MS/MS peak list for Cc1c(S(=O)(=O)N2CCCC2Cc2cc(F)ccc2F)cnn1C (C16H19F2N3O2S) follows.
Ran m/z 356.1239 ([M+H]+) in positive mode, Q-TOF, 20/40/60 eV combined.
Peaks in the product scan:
95.061  77, 96.068  95, 113.071  69, 127.036  365, 153.051  60, 159.023  621, 196.094  168, 356.124  1000
Ion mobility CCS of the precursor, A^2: 170.8
